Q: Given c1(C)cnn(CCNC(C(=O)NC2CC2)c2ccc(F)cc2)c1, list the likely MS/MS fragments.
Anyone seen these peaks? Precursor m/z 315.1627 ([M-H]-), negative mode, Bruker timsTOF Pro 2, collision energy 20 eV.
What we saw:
strong (>30%): 315.1641 136.0561 107.0619 81.0458
medium (5-30%): 95.0314 81.0480 134.0415 136.0654
CCS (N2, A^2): 179.2
